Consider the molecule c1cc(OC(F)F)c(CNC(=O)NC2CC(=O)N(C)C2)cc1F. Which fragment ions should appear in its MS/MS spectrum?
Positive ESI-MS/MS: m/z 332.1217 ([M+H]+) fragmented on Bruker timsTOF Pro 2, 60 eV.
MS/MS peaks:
strong (>30%): 98.0604 125.0401
medium (5-30%): 70.0652 77.0387 97.0448 99.0548 127.0357
weak (<5%): 73.0756 101.0205 105.0337
CCS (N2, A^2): 170.6
